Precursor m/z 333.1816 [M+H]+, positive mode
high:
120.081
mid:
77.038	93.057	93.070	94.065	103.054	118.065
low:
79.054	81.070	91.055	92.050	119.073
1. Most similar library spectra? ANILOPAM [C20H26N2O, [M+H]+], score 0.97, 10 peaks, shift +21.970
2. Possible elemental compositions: C18H24N2O4 (+2.2 ppm), C13H25ClN6O2 (+4.7 ppm), C13H22F2N6O2 (-8.8 ppm); 35 CHNOPSFCl formulas within 10 ppm
3. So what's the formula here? C18H24N2O4
4. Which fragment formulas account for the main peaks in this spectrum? 120.081 C8H10N+; 118.065 C8H8N+; 103.054 C8H7+; 94.065 C6H8N+; 77.038 C6H5+
5. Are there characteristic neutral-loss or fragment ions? 91.055 = benzyl/tropylium; 77.038 = phenyl
6. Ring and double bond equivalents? 8
7. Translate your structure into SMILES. CC(=O)Nc1cccc(C(C)NC(=O)C2CCC(C(=O)O)CC2)c1
8. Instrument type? Bruker timsTOF Pro 2
9. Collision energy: 60 eV
10. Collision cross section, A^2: 182.8
